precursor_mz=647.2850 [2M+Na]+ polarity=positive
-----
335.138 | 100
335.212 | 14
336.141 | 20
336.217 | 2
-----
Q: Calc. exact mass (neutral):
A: 312.1474
Q: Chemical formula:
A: C18H20N2O3
Q: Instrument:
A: Bruker timsTOF Pro 2
Q: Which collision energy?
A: 40 eV
Q: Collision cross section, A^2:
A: 255.8
